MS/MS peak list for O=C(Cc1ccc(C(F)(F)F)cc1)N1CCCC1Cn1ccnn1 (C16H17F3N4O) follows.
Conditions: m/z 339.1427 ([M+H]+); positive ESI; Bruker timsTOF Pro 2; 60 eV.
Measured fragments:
strong (>30%): 159.0425
medium (5-30%): 84.0813 109.0454
weak (<5%): 119.0302 139.0360 200.0689 270.1121
